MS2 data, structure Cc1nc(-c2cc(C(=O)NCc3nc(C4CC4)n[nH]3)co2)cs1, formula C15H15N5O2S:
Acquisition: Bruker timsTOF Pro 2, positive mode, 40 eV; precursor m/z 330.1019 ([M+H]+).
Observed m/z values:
strong (>30%): 136.022 [C7H6NS+] 164.017 [C8H6NOS+] 192.012 [C9H6NO2S+]
medium (5-30%): 94.996 122.072 [C6H8N3+] 122.990 194.009
weak (<5%): 68.050 [C4H6N+] 138.018 188.108 191.028 [C9H7N2OS+]
Ion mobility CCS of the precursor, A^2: 185.7
